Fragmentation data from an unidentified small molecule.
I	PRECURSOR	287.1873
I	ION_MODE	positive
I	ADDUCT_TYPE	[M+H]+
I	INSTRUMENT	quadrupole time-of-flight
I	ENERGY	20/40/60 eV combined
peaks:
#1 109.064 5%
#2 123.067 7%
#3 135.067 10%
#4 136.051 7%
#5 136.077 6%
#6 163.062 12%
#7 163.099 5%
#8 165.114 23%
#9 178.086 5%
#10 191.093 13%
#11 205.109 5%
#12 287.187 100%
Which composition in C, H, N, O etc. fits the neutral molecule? C16H22N4O
Substructure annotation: amide, aniline nitrogen, pyrrolidine, pyrimidine
Structure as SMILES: O=C(CC1C=CCCC1)Nc1cncnc1N1CCCC1
